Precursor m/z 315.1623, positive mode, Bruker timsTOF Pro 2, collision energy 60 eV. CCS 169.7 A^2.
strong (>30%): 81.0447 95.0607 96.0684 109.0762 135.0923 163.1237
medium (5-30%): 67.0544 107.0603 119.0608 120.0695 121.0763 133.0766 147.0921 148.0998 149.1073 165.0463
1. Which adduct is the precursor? [M+H]+
2. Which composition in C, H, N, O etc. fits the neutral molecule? C17H19FN4O
3. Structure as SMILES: Cn1ccnc1CC1CCN(c2nc3cc(F)ccc3o2)CC1
